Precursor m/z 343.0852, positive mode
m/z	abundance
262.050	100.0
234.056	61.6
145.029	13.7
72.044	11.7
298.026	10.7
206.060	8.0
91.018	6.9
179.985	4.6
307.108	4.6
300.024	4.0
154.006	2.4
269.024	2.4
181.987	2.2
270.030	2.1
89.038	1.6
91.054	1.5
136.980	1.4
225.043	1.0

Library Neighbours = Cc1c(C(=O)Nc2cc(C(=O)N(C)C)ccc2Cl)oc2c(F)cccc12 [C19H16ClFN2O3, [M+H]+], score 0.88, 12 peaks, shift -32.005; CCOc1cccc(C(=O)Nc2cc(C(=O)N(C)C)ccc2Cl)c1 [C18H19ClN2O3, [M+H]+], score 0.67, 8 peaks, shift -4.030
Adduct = [M+H]+
Candidate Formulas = C15H16ClFN2O4 (-1.0 ppm), C18H15ClN2O3 (+2.3 ppm), C10H19ClN4O5S (+4.3 ppm), C10H18F4O6S (+5.6 ppm); 103 CHNOPSFCl formulas within 10 ppm
Formula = C18H15ClN2O3
Fragments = 298.026 C16H9ClNO3+; 262.050 C16H8NO3+; 234.056 C15H8NO2+; 145.029 C9H5O2+; 72.044 C3H6NO+
Neutral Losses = C2H7N (dimethylamine or ethylamine) to 298.026
Smiles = CN(C)C(=O)c1ccc(Cl)c(NC(=O)c2cc3ccccc3o2)c1
Instrument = Bruker timsTOF Pro 2
Collision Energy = 40 eV
Ccs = 184.4
